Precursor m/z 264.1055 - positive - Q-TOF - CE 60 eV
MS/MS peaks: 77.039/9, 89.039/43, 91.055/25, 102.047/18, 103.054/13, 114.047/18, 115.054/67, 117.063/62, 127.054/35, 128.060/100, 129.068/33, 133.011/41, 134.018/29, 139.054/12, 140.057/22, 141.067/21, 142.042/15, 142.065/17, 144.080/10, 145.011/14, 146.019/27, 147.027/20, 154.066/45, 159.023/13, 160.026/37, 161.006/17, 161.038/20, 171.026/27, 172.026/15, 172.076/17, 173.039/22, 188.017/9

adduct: [M+H]+
formula: C14H17NO2S
smiles: COc1nsc(CO)c1-c1cccc(C(C)C)c1
